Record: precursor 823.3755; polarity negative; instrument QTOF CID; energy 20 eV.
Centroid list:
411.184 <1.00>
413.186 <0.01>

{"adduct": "[2M-H]-", "formula": "C22H25FN4O3", "fragments": "411.184 C22H24FN4O3-"}
